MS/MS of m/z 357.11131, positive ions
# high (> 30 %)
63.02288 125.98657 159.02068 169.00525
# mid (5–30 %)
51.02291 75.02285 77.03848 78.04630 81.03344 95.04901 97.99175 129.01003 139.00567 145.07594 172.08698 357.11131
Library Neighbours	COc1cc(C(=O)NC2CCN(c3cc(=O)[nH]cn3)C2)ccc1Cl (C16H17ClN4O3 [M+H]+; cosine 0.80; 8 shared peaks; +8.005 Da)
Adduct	[M+H]+
Formula	C18H17ClN4O2
Fragments	172.08698 C10H10N3+, 169.00525 C8H6ClO2+, 129.01003 C6H6ClO+, 125.98657 C6H3ClO+, 97.99175 C5H3Cl+, 78.04630 C6H6+, 77.03848 C6H5+, 75.02285 C6H3+
Diagnostic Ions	77.03848 = phenyl
Smiles	COc1cc(Cl)cc(C(=O)NCCc2cnn(-c3ccccc3)n2)c1
Instrument	Orbitrap ID-X, MSn scans merged into one pseudo-MS2
Collision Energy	NCE 20/30/40/60 merged
